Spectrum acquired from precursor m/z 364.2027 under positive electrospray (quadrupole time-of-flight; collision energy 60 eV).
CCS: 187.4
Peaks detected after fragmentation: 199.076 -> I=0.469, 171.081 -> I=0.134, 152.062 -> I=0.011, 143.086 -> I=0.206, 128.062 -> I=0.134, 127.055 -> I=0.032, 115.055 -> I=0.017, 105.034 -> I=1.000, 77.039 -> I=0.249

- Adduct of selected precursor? [M+H]+
- Monoisotopic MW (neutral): 363.1947
- Give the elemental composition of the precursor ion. C22H26N3O2+
- Give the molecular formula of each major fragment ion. 199.076 C13H11O2+, 171.081 C12H11O+, 143.086 C11H11+, 128.062 C10H8+, 127.055 C10H7+, 105.034 C7H5O+, 77.039 C6H5+
- m/z 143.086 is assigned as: C11H11+
- Identify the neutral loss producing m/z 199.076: C9H15N3
- Telltale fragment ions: 77.039 = phenyl
- What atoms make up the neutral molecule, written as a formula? C22H25N3O2
- rdbe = 12
- Functional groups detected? amide; benzene ring; piperidine; furan; pyrazole
- Structure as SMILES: Cc1cnn(C2CCCN(C(=O)c3c(-c4ccccc4)oc(C)c3C)C2)c1
